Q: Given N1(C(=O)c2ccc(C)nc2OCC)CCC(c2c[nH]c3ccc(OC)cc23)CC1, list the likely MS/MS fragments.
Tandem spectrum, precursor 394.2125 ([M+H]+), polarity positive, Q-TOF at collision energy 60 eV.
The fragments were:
major (30-100%) | 136.040 [C7H6NO2+]
moderate (5-30%) | 80.049 [C5H6N+] 92.050 [C6H6N+] 108.045 [C6H6NO+] 164.071 [C9H10NO2+]
minor (0-5%) | 84.081 [C5H10N+] 120.044 [C7H6NO+] 138.053
Ion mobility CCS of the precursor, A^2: 202.8
